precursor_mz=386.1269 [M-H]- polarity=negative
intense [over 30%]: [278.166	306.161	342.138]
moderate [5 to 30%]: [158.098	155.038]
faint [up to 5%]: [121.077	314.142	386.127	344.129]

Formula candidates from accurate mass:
C20H22ClN3O3 (-2.0 ppm), C11H18ClF4N9 (+8.3 ppm), C15H22FN5O4S (-9.0 ppm); 108 CHNOPSFCl formulas within 10 ppm
Top-ranked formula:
C20H22ClN3O3
Formula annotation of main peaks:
342.138 C19H21ClN3O-; 306.161 C19H20N3O-; 278.166 C18H20N3-
Functional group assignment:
carboxylic acid; amide; benzene ring; piperidine; pyrimidine; aryl chloride
Report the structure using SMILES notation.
CC(C)c1ncc(Cl)c(C(=O)N2CCC(C(=O)O)(c3ccccc3)CC2)n1
Instrument:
Bruker timsTOF Pro 2
Collision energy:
20 eV
CCS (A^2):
198.9
